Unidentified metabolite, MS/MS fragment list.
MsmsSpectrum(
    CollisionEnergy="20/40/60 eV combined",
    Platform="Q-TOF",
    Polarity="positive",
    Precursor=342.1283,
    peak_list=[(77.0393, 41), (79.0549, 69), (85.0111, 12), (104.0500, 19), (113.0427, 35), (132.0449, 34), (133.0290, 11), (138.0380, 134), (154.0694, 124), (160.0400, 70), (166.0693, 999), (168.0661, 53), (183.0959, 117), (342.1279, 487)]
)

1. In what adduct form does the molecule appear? [M+H]+
2. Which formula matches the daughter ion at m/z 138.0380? C7H8NS+
3. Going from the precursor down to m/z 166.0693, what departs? C9H8N2O2
4. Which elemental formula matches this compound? C18H19N3O2S
5. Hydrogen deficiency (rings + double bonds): 11
6. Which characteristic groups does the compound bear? amide; benzene ring; thiazole
7. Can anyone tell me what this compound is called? 2-(1,2-benzoxazol-3-yl)-N-[2-(4,5,6,7-tetrahydro-1,3-benzothiazol-2-yl)ethyl]acetamide
8. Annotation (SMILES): O=C(Cc1noc2ccccc12)NCCc1nc2c(s1)CCCC2
